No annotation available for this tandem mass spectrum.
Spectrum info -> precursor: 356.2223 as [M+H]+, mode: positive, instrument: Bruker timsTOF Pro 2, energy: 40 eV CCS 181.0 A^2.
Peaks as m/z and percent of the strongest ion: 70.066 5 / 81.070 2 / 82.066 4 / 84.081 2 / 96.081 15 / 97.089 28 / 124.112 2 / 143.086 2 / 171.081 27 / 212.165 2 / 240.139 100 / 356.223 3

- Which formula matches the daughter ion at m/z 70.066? C4H8N+
- What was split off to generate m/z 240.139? C6H12O2
- What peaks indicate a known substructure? 70.066 = pyrrolinium (proline/pyrrolidine immonium)
- Formula: C22H29NO3
- double_bond_equivalents: 9
- Moieties: alcohol, tertiary amine, benzene ring, pyrrolidine
- Can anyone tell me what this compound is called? 4-methyl-3-{1-[2-(naphthalen-1-yloxy)ethyl]pyrrolidin-2-yl}oxan-4-ol
- Propose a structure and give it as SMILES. CC1(O)CCOCC1C1CCCN1CCOc1cccc2ccccc12
